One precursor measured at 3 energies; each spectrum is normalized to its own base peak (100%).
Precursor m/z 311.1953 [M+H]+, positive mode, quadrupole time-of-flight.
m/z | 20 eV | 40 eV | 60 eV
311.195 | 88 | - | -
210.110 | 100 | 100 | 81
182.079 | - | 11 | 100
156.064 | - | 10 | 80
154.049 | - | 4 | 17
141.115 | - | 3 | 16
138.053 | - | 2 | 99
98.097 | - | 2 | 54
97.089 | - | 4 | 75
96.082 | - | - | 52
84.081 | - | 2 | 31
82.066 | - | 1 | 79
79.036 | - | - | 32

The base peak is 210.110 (C9H15F3NO+) when the collision energy is low and 182.079 (C7H11F3NO+) when it is high.
Composition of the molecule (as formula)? C14H25F3N2O2
Give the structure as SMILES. CC1COCCN1C1CCN(CC(C)(O)C(F)(F)F)CC1
